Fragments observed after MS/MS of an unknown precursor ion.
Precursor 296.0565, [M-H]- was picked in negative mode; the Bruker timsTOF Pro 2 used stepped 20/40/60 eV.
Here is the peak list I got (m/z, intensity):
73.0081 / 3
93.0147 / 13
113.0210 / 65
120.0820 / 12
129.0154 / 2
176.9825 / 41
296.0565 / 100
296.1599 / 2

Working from [M-H]-: M = 296.0565 + 1.0073 = 297.0638 Da.
Accurate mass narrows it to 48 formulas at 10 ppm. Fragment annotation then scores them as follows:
C14H13F2NO2S +0.9 ppm, 100%
C7H13F2N7S2 -1.4 ppm, 100%
C9H11N7O3S -2.1 ppm, 100%
C11H11F4NO4 +4.6 ppm, 100%
No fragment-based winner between C14H13F2NO2S and C7H13F2N7S2; C14H13F2NO2S is assigned (+0.9 ppm, RDBE 8).
Key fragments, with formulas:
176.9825 C6H3F2O2S-, loss of C8H9N
120.0820 C8H10N-, loss of C6H2F2O2S
113.0210 C6H3F2-, loss of C8H9NO2S
93.0147 C6H2F-, loss of C8H10FNO2S
The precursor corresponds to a C14H13F2NO2S species with structure Cc1cccc(C)c1NS(=O)(=O)c1ccc(F)c(F)c1.
